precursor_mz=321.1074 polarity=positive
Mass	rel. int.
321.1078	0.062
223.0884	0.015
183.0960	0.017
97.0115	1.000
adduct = [M+H]+
neutral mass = 320.0995
candidate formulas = C14H11F3N6 (+1.2 ppm), C16H17FN2O2S (+2.0 ppm), C8H22ClN4O5P (-4.7 ppm); 68 CHNOPSFCl formulas within 10 ppm
formula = C16H17FN2O2S
smiles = O=C(c1c(O)cccc1F)N1CCN(Cc2cccs2)CC1
instrument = Bruker timsTOF Pro 2
collision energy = 20 eV
ccs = 175.5
